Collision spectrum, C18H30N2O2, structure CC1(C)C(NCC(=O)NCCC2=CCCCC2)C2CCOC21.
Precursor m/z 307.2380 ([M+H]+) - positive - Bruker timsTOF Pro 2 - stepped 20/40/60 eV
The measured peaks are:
small [up to 5%] at m/z 237.197 [C14H25N2O+] / 107.086 [C8H11+] / 84.081 [C5H10N+] / 83.050 [C5H7O+].
medium [5 to 30%] at m/z 183.150 [C10H19N2O+] / 154.123 [C9H16NO+] / 109.102 [C8H13+] / 97.066 [C6H9O+] / 95.086 [C7H11+] / 91.055 [C7H7+].
large [over 30%] at m/z 307.239 [C18H31N2O2+] / 125.097 [C8H13O+].
